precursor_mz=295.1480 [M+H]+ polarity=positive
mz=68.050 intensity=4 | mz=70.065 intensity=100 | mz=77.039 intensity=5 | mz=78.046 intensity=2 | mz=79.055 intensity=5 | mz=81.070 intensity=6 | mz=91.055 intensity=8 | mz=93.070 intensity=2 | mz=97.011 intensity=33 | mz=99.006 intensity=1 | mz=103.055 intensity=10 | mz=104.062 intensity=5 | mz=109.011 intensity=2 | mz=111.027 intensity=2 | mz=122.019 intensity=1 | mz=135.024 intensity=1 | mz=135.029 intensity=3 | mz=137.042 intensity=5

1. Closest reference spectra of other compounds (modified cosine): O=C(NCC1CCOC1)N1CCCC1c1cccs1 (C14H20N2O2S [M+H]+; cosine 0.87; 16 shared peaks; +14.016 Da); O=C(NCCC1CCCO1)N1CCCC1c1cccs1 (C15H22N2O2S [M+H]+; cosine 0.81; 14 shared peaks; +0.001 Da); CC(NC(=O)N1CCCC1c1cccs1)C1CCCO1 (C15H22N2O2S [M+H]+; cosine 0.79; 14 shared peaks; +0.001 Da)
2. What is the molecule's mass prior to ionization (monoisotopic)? 294.1402
3. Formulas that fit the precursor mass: C8H22N8S2 (-0.5 ppm), C13H16F2N6 (+0.9 ppm), C15H22N2O2S (+1.8 ppm); 25 CHNOPSFCl formulas within 10 ppm
4. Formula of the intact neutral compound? C15H22N2O2S
5. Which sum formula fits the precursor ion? C15H23N2O2S+
6. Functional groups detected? alcohol, urea, pyrrolidine, thiophene
7. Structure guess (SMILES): O=C(NC1CCC(O)CC1)N1CCCC1c1cccs1
8. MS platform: Bruker timsTOF Pro 2
9. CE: 60 eV
10. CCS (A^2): 168.5
